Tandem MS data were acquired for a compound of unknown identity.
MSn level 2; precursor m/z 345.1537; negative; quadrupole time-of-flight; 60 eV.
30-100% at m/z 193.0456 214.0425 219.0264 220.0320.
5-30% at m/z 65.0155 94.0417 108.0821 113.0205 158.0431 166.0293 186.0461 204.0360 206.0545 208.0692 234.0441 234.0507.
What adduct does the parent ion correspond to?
[M-H]-
Write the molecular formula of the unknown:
C18H20F2N4O
Structural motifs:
urea; benzene ring; piperidine; pyrazole; aryl fluoride
Give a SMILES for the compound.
Cn1nc(-c2ccc(F)cc2F)cc1NC(=O)N1CCCC2(CC2)C1
Best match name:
N-[3-(2,4-difluorophenyl)-1-methyl-1H-pyrazol-5-yl]-5-azaspiro[2.5]octane-5-carboxamide
